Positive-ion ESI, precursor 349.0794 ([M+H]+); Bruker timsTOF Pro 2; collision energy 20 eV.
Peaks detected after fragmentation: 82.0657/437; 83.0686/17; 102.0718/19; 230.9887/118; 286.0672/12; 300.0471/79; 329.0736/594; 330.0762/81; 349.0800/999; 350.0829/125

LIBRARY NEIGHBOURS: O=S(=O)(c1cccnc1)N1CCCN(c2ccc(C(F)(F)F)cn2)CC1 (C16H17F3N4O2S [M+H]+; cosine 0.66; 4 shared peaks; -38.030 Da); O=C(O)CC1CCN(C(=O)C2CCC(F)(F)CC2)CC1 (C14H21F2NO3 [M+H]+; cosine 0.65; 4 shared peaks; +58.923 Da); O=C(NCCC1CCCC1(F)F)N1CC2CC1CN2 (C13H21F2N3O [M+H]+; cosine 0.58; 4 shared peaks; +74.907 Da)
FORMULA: C14H18ClFN2O3S
FRAGMENTS: 329.0736 C14H18ClN2O3S+; 300.0471 C13H15ClNO3S+; 230.9887 C9H8ClO3S+; 82.0657 C5H8N+
SMILES: CCS(=O)(=O)c1ccc(Cl)c(C(=O)NC2CCNCC2F)c1
NAME: 2-chloro-5-(ethanesulfonyl)-N-(3-fluoropiperidin-4-yl)benzamide
